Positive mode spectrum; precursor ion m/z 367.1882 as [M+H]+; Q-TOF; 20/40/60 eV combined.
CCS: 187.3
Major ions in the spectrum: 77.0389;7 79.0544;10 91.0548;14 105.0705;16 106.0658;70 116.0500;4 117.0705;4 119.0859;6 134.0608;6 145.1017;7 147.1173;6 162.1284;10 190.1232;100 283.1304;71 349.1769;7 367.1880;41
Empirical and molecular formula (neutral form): C19H22N6O2. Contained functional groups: amide; benzene ring; pyrimidine. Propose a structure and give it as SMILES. Cc1ccnc2nc(C(=O)NCc3cccc(NC(=O)C(C)CC)c3)nn12.
